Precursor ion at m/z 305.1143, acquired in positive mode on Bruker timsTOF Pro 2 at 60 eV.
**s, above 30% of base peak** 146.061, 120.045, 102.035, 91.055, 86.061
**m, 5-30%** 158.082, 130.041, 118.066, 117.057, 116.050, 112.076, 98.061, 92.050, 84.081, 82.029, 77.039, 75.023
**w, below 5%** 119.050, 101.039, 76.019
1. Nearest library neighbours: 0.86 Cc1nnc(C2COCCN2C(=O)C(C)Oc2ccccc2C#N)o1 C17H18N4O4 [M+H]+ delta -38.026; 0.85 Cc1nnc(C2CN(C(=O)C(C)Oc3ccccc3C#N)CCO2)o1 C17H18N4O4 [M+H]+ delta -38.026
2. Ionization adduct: [M+H]+
3. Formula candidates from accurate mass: C11H12F4N6 (+3.5 ppm), C15H16N2O5 (+3.6 ppm), C9H17N6O4P (+7.0 ppm); 50 CHNOPSFCl formulas within 10 ppm
4. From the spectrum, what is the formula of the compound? C15H16N2O5
5. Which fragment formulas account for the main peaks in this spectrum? 120.045 C7H6NO+, 102.035 C7H4N+, 91.055 C7H7+
6. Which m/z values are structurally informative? 77.039 = phenyl
7. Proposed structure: c1ccc(OC(C)C(=O)N2CCOC(C(=O)O)C2)c(C#N)c1
